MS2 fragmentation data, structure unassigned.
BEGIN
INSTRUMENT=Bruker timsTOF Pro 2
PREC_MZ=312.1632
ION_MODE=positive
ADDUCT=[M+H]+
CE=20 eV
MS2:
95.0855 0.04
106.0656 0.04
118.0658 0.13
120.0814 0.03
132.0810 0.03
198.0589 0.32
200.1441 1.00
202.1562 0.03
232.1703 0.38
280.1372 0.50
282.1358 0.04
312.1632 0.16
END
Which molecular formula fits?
C16H25NO3S
Proposed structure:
COC(CNc1ccccc1CS(C)(=O)=O)C1CCCC1
